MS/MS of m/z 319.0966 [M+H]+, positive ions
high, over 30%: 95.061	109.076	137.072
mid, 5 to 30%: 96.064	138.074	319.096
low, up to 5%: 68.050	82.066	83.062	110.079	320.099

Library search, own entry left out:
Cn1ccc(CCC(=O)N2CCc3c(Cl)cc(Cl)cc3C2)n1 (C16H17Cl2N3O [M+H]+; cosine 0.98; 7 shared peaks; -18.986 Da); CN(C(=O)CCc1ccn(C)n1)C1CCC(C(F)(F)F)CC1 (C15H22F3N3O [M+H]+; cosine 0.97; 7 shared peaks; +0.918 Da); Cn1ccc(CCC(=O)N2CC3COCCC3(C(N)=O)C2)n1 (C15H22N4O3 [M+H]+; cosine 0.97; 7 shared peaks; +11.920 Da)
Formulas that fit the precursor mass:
C8H14F4N6OS (+2.3 ppm), C15H15ClN4O2 (+3.0 ppm), C14H15N4O3P (+3.6 ppm), C11H19N4O3PS (-7.0 ppm); 74 CHNOPSFCl formulas within 10 ppm
Molecular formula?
C15H15ClN4O2
Fragment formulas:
109.076 C6H9N2+, 95.061 C5H7N2+
If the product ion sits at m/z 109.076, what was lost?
C9H7ClN2O2
What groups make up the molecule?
methoxy, benzene ring, pyrazole, aryl chloride
Inferred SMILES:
COc1c(Cl)cccc1-c1noc(CCc2ccn(C)n2)n1
MS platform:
Bruker timsTOF Pro 2
Collision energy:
20/40/60 eV combined
